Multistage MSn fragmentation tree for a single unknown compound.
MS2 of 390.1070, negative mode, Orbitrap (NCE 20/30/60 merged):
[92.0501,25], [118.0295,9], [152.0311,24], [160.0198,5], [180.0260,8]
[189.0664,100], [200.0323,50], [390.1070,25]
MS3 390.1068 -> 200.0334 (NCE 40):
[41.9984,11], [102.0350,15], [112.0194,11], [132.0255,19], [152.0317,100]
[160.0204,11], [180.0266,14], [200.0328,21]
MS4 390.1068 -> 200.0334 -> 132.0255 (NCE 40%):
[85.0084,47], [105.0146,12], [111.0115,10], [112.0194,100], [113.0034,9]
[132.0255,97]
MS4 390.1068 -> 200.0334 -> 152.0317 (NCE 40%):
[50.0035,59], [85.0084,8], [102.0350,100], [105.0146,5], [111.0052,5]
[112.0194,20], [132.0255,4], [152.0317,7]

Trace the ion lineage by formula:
C19H15F3N3O3- -(C10H10N2O2)-> C9H5F3NO- -(CHFO)-> C8H4F2N-
Adduct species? [M-H]-
MolecularFormula: C19H16F3N3O3
Elucidated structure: N(C(=O)c1cc2c(C(F)(F)F)cc(C)nc2o1)c1ccc(C(=O)NCC)cc1
